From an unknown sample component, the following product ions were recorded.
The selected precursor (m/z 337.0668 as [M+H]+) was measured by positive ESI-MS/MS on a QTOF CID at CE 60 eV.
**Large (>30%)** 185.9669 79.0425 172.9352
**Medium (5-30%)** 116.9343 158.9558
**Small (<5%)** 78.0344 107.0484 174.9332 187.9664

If [M+H]+ is correct, the neutral compound is 337.0668 - 1.0073 = 336.0595 Da.
Allowing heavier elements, C14H17BrN4O fits at +2.8 ppm (RDBE 8).
Given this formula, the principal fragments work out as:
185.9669 C5H5BrN3+, loss of C9H13NO
172.9352 C4H2BrN2O+, loss of C10H16N2
79.0425 C5H5N+, loss of C9H13BrN3O
78.0344 C5H4N+, loss of C9H14BrN3O
Observed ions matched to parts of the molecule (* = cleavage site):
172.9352 *C(=O)c1nn(*)cc1Br
79.0425 *c1ccnc(*)c1
78.0344 *c1ccnc(*)c1
Pretty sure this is Cc1cc(N(C)C(=O)c2nn(C(C)C)cc2Br)ccn1 - formula checks out as C14H17BrN4O.
